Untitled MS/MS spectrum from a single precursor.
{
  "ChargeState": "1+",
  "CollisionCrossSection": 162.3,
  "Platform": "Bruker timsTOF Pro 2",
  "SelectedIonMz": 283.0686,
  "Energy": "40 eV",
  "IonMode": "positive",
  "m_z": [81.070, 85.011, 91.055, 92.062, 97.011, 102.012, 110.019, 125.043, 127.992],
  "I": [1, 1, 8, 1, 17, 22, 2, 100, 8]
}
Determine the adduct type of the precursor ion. [M+H]+. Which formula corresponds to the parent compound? C11H14N4OS2. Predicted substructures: urea; thiophene. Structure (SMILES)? Cc1ccc(C(C)N(C)C(=O)Nc2nncs2)s1. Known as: 1-methyl-1-[1-(5-methylthiophen-2-yl)ethyl]-3-(1,3,4-thiadiazol-2-yl)urea.
